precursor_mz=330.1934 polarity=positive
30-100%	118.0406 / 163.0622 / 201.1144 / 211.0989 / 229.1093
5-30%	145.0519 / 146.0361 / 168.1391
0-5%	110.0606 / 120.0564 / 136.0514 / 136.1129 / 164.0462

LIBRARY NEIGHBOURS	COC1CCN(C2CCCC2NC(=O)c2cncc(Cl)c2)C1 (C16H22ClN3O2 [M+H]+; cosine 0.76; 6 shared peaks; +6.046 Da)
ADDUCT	[M+H]+
NEUTRAL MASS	329.1852
FORMULA	C17H23N5O2
FRAGMENTS	146.0361 C7H4N3O+; 118.0406 C6H4N3+
SMILES	C(C)c1nnc(C2CCCN(C(=O)c3cnc(C)nc3C)C2C)o1
NAME	5-[(2S,3S)-3-(5-ethyl-1,3,4-oxadiazol-2-yl)-2-methylpiperidine-1-carbonyl]-2,4-dimethylpyrimidine
INSTRUMENT	Bruker timsTOF Pro 2
COLLISION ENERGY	40 eV
CCS	179.7
